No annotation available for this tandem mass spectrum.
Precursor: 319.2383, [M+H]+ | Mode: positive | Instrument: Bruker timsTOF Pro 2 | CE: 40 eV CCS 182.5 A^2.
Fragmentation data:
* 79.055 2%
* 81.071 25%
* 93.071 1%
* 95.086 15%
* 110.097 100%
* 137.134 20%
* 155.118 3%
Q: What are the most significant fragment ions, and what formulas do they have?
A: 137.134 C10H17+; 110.097 C7H12N+; 81.071 C6H9+
Q: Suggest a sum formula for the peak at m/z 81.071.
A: C6H9+
Q: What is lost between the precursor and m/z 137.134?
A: C9H14N2O2
Q: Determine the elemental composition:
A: C19H30N2O2
Q: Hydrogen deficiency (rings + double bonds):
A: 6
Q: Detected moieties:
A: amide, pyrrolidine
Q: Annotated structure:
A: NC(=O)C1C2CCCC2CN1C(=O)C1CCC2CCCCC2C1
